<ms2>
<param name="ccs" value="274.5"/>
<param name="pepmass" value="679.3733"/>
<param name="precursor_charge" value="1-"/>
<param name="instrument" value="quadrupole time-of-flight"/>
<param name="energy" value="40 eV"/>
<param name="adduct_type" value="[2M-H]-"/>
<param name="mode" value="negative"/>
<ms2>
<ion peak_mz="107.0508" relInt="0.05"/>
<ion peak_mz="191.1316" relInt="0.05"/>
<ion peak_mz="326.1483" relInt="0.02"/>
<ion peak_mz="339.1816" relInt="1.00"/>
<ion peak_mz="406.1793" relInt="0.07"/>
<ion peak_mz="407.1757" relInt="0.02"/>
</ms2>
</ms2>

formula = C19H24N4O2
fragments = 339.1816 C19H23N4O2-, 191.1316 C10H15N4-, 107.0508 C7H7O-
smiles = Cc1ccccc1OCC(=O)N1CCC(c2n[nH]c(C3CC3)n2)CC1
